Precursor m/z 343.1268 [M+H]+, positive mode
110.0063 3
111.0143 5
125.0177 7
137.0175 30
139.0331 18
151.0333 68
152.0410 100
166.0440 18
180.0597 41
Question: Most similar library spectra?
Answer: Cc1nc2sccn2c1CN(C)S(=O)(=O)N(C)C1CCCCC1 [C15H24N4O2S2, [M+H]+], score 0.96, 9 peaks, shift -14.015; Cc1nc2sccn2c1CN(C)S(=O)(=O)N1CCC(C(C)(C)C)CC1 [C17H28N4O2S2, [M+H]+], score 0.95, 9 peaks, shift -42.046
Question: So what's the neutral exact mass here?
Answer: 342.1184
Question: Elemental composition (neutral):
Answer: C14H22N4O2S2
Question: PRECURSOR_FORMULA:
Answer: C14H23N4O2S2+
Question: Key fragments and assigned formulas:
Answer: 180.0597 C8H10N3S+, 166.0440 C7H8N3S+, 152.0410 C7H8N2S+, 151.0333 C7H7N2S+, 139.0331 C6H7N2S+, 137.0175 C6H5N2S+, 125.0177 C5H5N2S+
Question: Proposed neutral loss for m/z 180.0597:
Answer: C6H13NO2S
Question: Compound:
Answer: N,3-dimethyl-N-({6-methylimidazo[2,1-b][1,3]thiazol-5-yl}methyl)piperidine-1-sulfonamide
Question: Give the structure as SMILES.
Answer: c1cn2c(CN(C)S(=O)(=O)N3CCCC(C)C3)c(C)nc2s1
Question: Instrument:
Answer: Bruker timsTOF Pro 2
Question: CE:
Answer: 60 eV
Question: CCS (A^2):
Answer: 177.1
